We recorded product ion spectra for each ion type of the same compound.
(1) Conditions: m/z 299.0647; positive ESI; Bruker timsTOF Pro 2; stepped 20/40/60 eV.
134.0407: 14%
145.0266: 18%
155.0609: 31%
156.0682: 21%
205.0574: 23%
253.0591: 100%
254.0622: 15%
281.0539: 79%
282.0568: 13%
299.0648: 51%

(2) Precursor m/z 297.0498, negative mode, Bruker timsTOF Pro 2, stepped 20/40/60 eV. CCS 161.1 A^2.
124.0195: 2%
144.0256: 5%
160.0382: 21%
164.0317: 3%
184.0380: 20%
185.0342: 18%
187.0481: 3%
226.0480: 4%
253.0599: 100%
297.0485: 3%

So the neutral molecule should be 298.0574 from 299.0647 as [M+H]+; 298.0571 from 297.0498 as [M-H]-.
Chemical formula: C13H9F3N2O3. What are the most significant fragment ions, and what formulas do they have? from the [M+H]+ precursor, 281.0539 C13H8F3N2O2+, 253.0591 C12H8F3N2O+, 205.0574 C11H7F2N2+, 156.0682 C10H8N2+, 155.0609 C10H7N2+. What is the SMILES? C(=O)(O)c1nn(-c2cccc(C(F)(F)F)c2)c(C)cc1=O.
